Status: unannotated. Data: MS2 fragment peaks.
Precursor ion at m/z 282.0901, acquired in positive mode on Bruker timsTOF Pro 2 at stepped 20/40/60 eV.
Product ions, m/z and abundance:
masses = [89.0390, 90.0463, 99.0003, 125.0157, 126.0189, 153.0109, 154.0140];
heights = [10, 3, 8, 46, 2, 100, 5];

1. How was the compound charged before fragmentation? [M+H]+
2. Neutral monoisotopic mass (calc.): 281.0819
3. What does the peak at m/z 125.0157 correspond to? C7H6Cl+
4. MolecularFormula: C14H16ClNO3
5. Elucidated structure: COC(=O)CN(C(=O)c1ccc(Cl)c(C)c1)C1CC1
6. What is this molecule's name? methyl 2-[1-(4-chloro-3-methylphenyl)-N-cyclopropylformamido]acetate
